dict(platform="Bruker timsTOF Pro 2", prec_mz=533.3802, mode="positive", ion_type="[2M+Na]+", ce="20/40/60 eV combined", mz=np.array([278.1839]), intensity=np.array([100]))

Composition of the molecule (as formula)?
C13H25N3O2
Give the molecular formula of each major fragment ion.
278.1839 C13H25N3NaO2+
